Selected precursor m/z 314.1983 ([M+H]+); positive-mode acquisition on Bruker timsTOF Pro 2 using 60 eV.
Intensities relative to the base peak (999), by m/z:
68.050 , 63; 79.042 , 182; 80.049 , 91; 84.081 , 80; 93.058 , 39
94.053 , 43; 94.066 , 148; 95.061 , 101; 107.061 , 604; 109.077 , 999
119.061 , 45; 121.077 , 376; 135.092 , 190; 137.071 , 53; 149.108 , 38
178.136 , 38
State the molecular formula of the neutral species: C17H23N5O. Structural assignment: C1CN(c2ccncc2)CCCN1C(=O)Cc1c(C)n[nH]c1C. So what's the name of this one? 2-(3,5-dimethyl-1H-pyrazol-4-yl)-1-[4-(pyridin-4-yl)-1,4-diazepan-1-yl]ethan-1-one.
